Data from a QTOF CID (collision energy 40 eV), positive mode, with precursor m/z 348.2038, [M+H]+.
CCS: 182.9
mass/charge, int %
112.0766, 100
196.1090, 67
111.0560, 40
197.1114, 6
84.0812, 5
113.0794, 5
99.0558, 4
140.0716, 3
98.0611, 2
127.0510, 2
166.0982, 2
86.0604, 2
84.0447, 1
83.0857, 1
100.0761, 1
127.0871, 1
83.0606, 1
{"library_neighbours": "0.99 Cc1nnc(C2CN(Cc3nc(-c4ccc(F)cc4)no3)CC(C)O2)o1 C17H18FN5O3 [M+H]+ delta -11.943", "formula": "C17H25N5O3", "fragments": "196.1090 C9H14N3O2+, 112.0766 C6H10NO+, 111.0560 C5H7N2O+, 99.0558 C4H7N2O+, 84.0812 C5H10N+", "smiles": "Cc1nnc(C2CN(Cc3noc(C4CCCCC4)n3)CC(C)O2)o1", "name": "(2R,6R)-4-[(5-cyclohexyl-1,2,4-oxadiazol-3-yl)methyl]-2-methyl-6-(5-methyl-1,3,4-oxadiazol-2-yl)morpholine"}
